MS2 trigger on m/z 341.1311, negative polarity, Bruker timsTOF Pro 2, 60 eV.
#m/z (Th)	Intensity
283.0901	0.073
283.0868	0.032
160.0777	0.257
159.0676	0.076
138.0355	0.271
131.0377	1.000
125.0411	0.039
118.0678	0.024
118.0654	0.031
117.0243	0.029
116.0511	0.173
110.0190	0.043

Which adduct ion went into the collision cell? [M-H]-. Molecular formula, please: C19H19FN2O3. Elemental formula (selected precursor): C19H18FN2O3-. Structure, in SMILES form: COc1cc(F)cc(CNC(=O)c2ccc3c(c2)CCCC(=O)N3)c1.
